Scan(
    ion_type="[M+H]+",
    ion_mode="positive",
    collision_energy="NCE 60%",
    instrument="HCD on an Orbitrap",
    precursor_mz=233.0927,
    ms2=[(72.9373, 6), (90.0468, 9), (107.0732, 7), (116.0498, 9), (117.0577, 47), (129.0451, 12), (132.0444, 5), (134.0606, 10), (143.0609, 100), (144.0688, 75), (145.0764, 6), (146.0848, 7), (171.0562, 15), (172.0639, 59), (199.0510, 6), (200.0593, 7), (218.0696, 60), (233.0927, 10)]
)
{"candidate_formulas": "C7H15F3N2OS (-1.3 ppm), C12H12N2O3 (+2.7 ppm), C10H17O4P (-4.4 ppm); 5 CHNOPSFCl formulas within 5 ppm", "formula": "C12H12N2O3", "precursor_ion": "C12H13N2O3+", "groups": "carboxylic acid; lactam; aniline nitrogen; benzene ring; pyrrolidine", "smiles": "O=C(O)c1ccc2c(c1)NC(=O)C1CCCN21"}
